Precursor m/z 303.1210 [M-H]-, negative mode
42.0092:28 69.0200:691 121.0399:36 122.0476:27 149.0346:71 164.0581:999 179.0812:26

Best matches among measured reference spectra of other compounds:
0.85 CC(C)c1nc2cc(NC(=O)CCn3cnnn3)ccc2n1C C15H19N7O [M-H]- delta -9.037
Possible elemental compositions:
C9H21FN2O8 (+0.3 ppm), C11H18F2N6S (+0.3 ppm), C13H16N6O3 (-0.4 ppm), C7H22Cl2N8O (-3.6 ppm); 20 CHNOPSFCl formulas within 5 ppm
What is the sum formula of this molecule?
C13H16N6O3
MS2 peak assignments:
69.0200 CHN4-
Which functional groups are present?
amide, methoxy, benzene ring
In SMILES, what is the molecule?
COc1ccc(NC(C)=O)cc1NC(=O)CCn1cnnn1
MS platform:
Orbitrap ID-X
Which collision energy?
60% (normalized)
